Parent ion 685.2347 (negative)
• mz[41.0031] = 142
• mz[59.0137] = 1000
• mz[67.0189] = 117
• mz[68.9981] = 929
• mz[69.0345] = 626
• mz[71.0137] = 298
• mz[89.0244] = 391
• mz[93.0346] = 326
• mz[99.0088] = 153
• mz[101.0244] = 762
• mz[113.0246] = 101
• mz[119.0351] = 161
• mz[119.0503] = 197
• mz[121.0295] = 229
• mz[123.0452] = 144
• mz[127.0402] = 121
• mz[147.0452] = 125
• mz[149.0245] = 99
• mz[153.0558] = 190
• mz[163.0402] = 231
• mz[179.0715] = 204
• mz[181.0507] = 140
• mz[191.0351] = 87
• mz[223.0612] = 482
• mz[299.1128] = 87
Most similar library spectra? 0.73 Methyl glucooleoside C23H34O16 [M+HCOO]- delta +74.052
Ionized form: [M-H]-
Monoisotopic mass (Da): 686.2422
State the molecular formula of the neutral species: C31H42O17
MS2 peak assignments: 223.0612 C11H11O5-; 101.0244 C4H5O3-; 69.0345 C4H5O-; 68.9981 C3HO2-; 59.0137 C2H3O2-
Chemical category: Lipids and lipid-like molecules > Saccharolipids
Biosynthetic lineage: Terpenoids; Monoterpenoids; Secoiridoid monoterpenoids
Name: Nuezhenide
Enter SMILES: CC=C1C(OC2OC(CO)C(O)C(O)C2O)OC=C(C(=O)OC)C1CC(=O)OCC1OC(OCCc2ccc(O)cc2)C(O)C(O)C1O
Detected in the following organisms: Ligustrum lucidum, Ligustrum japonicum, Syringa vulgaris, Fraxinus excelsior and others
Instrument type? Orbitrap ID-X, MSn scans merged into one pseudo-MS2
CE: stepped or merged NCE 20/30/40/60
